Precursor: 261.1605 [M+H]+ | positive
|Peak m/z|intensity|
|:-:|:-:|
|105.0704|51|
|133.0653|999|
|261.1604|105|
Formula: C15H20N2O2
Groups: amide; benzene ring; pyrrolidine
Smiles: Cc1cccc(C(=O)N2CCC(CC(N)=O)C2)c1C
Instrument: Bruker timsTOF Pro 2
Collision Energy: 20 eV
Ccs: 160.3
